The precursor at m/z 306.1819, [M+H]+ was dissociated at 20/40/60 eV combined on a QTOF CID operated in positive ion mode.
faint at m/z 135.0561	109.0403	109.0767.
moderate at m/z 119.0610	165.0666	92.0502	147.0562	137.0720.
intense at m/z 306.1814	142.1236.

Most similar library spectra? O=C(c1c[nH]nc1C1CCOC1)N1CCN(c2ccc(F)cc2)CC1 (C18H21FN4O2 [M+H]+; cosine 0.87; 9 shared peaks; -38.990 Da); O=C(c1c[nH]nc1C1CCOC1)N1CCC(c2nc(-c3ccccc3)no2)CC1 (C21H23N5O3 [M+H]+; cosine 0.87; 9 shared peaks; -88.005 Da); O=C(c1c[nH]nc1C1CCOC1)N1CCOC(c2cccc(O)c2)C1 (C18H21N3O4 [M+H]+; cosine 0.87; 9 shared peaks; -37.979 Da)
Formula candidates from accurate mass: C9H23N9OS (0.0 ppm), C16H23N3O3 (+2.2 ppm), C14H25F2N3S (+2.9 ppm), C14H20FN7 (-5.9 ppm), C16H23F4N (-6.7 ppm); 15 CHNOPSFCl formulas within 10 ppm
So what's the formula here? C16H23N3O3
Which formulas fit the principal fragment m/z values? 165.0666 C8H9N2O2+, 147.0562 C8H7N2O+, 142.1236 C8H16NO+, 119.0610 C7H7N2+, 92.0502 C6H6N+
Enter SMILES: O=C(c1c[nH]nc1C1CCOC1)N1CCC2OCCCC2C1
